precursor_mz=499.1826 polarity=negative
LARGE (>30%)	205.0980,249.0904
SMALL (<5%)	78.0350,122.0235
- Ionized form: [2M-H]-
- Which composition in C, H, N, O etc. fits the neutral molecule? C12H14N2O4
- Propose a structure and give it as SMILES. CC1(NC(=O)c2ccnc(C(=O)O)c2)CCOC1
- Name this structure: 4-[(3-methyloxolan-3-yl)carbamoyl]pyridine-2-carboxylic acid
- Instrument: Bruker timsTOF Pro 2
- CE: 40 eV
- Collision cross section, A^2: 213.8
